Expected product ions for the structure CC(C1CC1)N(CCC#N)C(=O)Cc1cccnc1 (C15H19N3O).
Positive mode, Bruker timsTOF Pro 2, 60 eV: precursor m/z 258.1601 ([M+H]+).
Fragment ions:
65.0383;61, 66.0459;22, 67.0413;43, 92.0494;476, 93.0573;999, 107.0605;29, 120.0446;415.
